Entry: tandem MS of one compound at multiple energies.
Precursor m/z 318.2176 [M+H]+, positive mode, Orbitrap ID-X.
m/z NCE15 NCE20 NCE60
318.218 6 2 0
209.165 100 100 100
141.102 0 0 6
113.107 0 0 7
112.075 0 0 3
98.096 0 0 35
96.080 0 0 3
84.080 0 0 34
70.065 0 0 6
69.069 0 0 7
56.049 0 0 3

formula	C18H27N3O2
smiles	C1CCNC(=O)C(N2CCC(COc3ncccc3C)CC2)C1
